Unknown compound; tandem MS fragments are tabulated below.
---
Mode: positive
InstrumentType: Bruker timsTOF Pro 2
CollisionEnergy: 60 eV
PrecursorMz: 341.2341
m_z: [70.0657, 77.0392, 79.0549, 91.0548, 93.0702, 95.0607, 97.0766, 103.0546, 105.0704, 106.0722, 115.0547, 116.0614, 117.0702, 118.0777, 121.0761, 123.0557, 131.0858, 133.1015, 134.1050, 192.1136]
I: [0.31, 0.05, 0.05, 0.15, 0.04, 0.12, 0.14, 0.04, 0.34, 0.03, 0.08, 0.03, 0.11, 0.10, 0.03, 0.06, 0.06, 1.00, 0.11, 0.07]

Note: [M+H]+ assumed; M = 341.2341 - 1.0073 = 340.2268 Da.
We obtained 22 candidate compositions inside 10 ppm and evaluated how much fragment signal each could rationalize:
C20H28N4O +1.5 ppm, 93%
C17H29FN4O2 -1.9 ppm, 93%
C18H33N2O2P -3.4 ppm, 93%
Equal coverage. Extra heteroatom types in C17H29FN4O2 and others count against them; C20H28N4O stands (+1.5 ppm, RDBE 9).
Assigned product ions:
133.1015 C10H13+, loss of C10H16N4O
118.0777 C9H10+, loss of C11H19N4O
117.0702 C9H9+, loss of C11H20N4O
115.0547 C9H7+, loss of C11H22N4O
105.0704 C8H9+, loss of C12H20N4O
97.0766 C5H9N2+, loss of C15H20N2O
95.0607 C5H7N2+, loss of C15H22N2O
91.0548 C7H7+, loss of C13H22N4O; benzyl/tropylium
70.0657 C4H8N+, loss of C16H21N3O; pyrrolinium (proline/pyrrolidine immonium)
Annotation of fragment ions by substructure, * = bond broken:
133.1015 *Cc1c(C)cc(C)cc1C
118.0777 *c1c(C)cc(C)cc1C
117.0702 *c1c(C)cc(C)cc1C
97.0766 *Cc1ccnn1C
Annotation: Cc1cc(C)c(CNC(=O)N2CCCC2Cc2ccnn2C)c(C)c1, C20H28N4O
